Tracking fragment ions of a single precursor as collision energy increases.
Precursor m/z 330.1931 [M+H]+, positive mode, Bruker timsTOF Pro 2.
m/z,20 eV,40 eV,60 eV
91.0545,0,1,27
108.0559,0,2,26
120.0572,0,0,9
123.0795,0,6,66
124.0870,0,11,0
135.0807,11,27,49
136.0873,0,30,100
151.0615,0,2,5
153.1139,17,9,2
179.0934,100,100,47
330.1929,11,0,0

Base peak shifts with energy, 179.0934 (C8H11N4O+) first, then 136.0873 (C7H10N3+) at the top of the ramp.
1. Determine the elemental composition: C17H23N5O2
2. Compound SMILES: COc1ccc(CNC(=O)NCCc2nnc3n2CCC3)cc1C
